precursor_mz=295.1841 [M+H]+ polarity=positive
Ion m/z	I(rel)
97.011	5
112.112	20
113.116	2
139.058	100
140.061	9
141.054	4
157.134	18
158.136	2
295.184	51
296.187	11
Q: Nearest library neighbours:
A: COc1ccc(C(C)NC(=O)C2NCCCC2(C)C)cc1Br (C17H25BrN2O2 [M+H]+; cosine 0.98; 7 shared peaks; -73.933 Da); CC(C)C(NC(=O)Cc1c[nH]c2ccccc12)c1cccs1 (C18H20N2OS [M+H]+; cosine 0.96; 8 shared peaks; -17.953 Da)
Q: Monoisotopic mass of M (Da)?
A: 294.1766
Q: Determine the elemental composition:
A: C16H26N2OS
Q: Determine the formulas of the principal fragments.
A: 157.134 C8H17N2O+, 139.058 C8H11S+, 112.112 C7H14N+
Q: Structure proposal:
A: CC1CCN(CC(=O)NC(c2cccs2)C(C)C)CC1
Q: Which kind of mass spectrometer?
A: Bruker timsTOF Pro 2
Q: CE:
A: 20 eV
Q: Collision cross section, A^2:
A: 174.5
